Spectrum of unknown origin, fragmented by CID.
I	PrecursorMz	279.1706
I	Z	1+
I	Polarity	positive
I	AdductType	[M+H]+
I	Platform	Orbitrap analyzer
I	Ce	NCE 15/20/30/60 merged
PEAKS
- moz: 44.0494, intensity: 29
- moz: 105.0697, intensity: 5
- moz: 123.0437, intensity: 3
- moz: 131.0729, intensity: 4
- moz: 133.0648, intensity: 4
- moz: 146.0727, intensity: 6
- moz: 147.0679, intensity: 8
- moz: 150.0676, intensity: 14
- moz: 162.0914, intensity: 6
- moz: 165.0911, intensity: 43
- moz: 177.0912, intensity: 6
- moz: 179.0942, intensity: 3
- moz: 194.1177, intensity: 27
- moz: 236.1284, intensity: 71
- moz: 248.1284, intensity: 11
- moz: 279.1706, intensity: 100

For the [M+H]+ case the neutral comes to 279.1706 - 1.0073 = 278.1633 Da.
Of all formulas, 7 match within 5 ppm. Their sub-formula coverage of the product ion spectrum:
C15H22N2O3 +1.0 ppm, 99%
C8H22N8OS -1.5 ppm, 46%
C9H23N6O2P +4.7 ppm, 50%
Best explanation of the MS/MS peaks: C15H22N2O3 (+1.0 ppm, RDBE 6).
Assign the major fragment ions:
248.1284 C14H18NO3+, loss of methylamine (CH5N)
236.1284 C13H18NO3+, loss of C2H5N
194.1177 C11H16NO2+, loss of C4H7NO
165.0911 C10H13O2+, loss of C5H10N2O
162.0914 C10H12NO+, loss of C5H11NO2
150.0676 C9H10O2+, loss of C6H13N2O
147.0679 C9H9NO+, loss of C6H14NO2
146.0727 C10H10O+, loss of C5H13N2O2
44.0494 C2H6N+, loss of C13H17NO3
Substructures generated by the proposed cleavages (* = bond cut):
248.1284 *CCC(=O)N1CCc2cc(OC)c(OC)cc2C1
236.1284 *CC(=O)N1CCc2cc(OC)c(OC)cc2C1
194.1177 *N1CCc2cc(OC)c(OC)cc2C1
It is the C15H22N2O3 compound drawn as CNCCC(=O)N1CCc2cc(OC)c(OC)cc2C1.
